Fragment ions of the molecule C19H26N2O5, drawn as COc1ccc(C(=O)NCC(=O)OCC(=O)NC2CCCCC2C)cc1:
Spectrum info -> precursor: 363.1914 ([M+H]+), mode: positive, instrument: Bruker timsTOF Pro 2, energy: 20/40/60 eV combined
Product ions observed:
# MZ | height [%] | Annotation
77.039 | 11 | C6H5+
92.026 | 4 | C6H4O+
107.049 | 8 | C7H7O+
135.045 | 100 | C8H7O2+
164.071 | 2 | C9H10NO2+
172.133 | 3 | C9H18NO2+
192.066 | 22 | C10H10NO3+
CCS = 193.0
